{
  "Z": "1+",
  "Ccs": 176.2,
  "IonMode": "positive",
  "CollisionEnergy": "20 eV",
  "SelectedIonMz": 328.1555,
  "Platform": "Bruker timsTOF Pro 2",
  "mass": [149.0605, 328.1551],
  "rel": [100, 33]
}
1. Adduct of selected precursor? [M+H]+
2. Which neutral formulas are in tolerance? C19H21NO4 (+3.6 ppm), C13H30NO2PS2 (+8.1 ppm), C16H23ClFN3O (-9.6 ppm); 38 CHNOPSFCl formulas within 10 ppm
3. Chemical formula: C19H21NO4
4. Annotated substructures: amide; methoxy; benzene ring
5. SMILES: N(C)(CC1COc2ccccc2O1)C(=O)c1ccc(C)c(OC)c1
